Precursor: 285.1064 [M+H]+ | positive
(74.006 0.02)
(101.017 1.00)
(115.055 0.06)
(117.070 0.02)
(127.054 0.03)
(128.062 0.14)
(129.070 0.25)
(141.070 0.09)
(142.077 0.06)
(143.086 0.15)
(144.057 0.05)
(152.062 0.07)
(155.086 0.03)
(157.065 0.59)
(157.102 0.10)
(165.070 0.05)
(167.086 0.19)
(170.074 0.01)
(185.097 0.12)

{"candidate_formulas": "C16H16N2OS (+2.8 ppm), C15H21ClOS (-3.7 ppm), C18H17ClO (+8.2 ppm), C9H13FN8S (+8.2 ppm); 31 CHNOPSFCl formulas within 10 ppm", "formula": "C16H16N2OS", "fragments": "167.086 C13H11+, 157.065 C11H9O+, 143.086 C11H11+, 129.070 C10H9+, 101.017 C3H5N2S+", "smiles": "O=C(Nc1nccs1)C1CC12CCCc1ccccc12", "instrument": "Bruker timsTOF Pro 2", "collision_energy": "40 eV", "ccs": "160.3"}
